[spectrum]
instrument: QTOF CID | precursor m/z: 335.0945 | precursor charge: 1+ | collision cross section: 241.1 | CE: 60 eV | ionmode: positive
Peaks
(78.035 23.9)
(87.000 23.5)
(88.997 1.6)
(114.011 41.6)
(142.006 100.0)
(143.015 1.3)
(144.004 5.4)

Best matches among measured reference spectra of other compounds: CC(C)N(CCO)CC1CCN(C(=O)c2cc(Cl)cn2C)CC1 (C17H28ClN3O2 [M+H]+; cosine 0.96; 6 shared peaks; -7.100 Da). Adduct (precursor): [M+H]+. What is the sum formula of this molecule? C12H19ClN4O3S. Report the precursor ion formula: C12H20ClN4O3S+. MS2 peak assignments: 142.006 C6H5ClNO+; 78.035 C5H4N+. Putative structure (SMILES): CNS(=O)(=O)NC1CCN(C(=O)c2cc(Cl)cn2C)CC1.
